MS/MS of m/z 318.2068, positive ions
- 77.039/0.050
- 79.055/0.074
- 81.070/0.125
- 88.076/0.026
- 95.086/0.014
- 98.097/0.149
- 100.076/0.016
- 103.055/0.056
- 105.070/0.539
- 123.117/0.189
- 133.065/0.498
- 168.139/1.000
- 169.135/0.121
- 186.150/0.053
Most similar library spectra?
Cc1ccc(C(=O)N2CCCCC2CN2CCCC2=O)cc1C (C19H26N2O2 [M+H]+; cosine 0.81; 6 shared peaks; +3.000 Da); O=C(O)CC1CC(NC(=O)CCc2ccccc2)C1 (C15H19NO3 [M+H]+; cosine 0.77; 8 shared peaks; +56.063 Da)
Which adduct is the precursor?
[M+H]+
Which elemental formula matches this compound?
C19H27NO3
For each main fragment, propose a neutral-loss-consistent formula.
168.139 C10H18NO+, 133.065 C9H9O+, 123.117 C9H15+, 105.070 C8H9+, 98.097 C6H12N+
Hydrogen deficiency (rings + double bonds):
7
Functional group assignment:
amide, alcohol, benzene ring
2D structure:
CC1Oc2ccccc2C1NC(=O)C(C)(C)C1CCC(O)CC1
Compound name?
2-(4-hydroxycyclohexyl)-2-methyl-N-(2-methyl-2,3-dihydro-1-benzofuran-3-yl)propanamide
Instrument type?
Bruker timsTOF Pro 2
Collision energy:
stepped 20/40/60 eV
CCS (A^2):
177.6
